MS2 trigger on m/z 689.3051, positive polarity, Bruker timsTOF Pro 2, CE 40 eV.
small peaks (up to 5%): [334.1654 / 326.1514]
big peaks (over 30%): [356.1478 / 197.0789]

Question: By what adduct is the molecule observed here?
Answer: [2M+Na]+
Question: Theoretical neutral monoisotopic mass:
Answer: 333.1576
Question: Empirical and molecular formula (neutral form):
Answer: C18H23NO5
Question: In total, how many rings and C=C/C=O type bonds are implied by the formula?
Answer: 8
Question: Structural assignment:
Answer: CC(OCC1CCCO1)C(=O)N1CCc2ccccc2C1C(=O)O
